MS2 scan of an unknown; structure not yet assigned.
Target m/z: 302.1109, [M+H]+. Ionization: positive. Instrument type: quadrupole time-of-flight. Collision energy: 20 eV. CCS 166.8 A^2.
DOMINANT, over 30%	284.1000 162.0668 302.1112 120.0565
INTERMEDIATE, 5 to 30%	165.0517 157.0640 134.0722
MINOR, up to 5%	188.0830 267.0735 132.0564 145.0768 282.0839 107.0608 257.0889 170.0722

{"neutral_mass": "301.1027", "precursor_ion": "C16H14F2N3O+", "fragments": "284.1000 C16H12F2N3+; 165.0517 C10H7F2+; 162.0668 C8H8N3O+", "neutral_losses": "H2O (water) to 284.1000", "formula": "C16H13F2N3O", "rdbe": "11", "groups": "alcohol; aniline nitrogen; nitrile; benzene ring; pyridine; pyrrolidine; aryl fluoride", "smiles": "c1c(C2CC(O)CN2c2ncccc2C#N)ccc(F)c1F"}
